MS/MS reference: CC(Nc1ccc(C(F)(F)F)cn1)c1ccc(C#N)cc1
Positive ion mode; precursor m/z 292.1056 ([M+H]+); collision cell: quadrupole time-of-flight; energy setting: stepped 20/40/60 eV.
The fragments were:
strong (30-100%): 103.0548 [C8H7+] 130.0659 [C9H8N+] 163.0485 [C6H6F3N2+] 292.1066 [C15H13F3N3+]
medium (5-30%): 77.0393 [C6H5+] 126.0157 [C6H2F2N+] 146.0216 [C6H3F3N+]
weak (0-5%): 143.0422 [C6H5F2N2+]
